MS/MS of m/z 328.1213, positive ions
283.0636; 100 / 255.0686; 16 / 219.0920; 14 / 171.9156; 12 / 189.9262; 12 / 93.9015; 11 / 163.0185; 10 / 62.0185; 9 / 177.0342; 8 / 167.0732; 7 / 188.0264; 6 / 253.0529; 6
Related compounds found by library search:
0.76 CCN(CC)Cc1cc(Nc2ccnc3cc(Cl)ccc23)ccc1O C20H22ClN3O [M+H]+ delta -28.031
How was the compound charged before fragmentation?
[M+H]+
Possible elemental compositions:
C18H18ClN3O (+0.6 ppm), C17H18N3O2P (+1.1 ppm), C15H19ClFN3O2 (-2.9 ppm), C8H18F5N5OS (-3.7 ppm); 23 CHNOPSFCl formulas within 5 ppm
Best-fit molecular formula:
C18H18ClN3O
Annotated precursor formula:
C18H19ClN3O+
Key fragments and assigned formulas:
283.0636 C16H12ClN2O+; 255.0686 C15H12ClN2+; 219.0920 C15H11N2+
What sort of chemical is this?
Organoheterocyclic compounds > Quinolines and derivatives > Aminoquinolines and derivatives
Groups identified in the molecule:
phenol; secondary amine; aniline nitrogen; benzene ring; pyridine; aryl chloride
Give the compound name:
desethylamodiaquine
SMILES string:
CCNCc1cc(Nc2ccnc3cc(Cl)ccc23)ccc1O
Which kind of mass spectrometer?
Orbitrap ID-X, MSn scans merged into one pseudo-MS2
Energy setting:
stepped or merged NCE 20/30/40/60
